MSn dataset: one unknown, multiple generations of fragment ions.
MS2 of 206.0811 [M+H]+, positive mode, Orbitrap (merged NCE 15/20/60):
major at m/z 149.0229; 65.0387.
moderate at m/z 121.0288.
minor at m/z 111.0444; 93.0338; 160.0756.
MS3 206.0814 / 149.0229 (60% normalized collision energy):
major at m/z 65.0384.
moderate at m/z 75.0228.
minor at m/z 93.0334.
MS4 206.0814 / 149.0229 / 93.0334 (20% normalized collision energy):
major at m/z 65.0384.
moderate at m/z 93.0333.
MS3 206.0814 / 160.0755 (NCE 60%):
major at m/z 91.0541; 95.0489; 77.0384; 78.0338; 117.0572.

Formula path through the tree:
C11H12NO3+, minus C3H7N gives C8H5O3+, minus C2O2 gives C6H5O+
C11H12NO3+, minus CH2O2 gives C10H10NO+
Assigned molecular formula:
C11H11NO3
Structural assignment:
O=C(O)c1cccc(C(=O)NC2CC2)c1
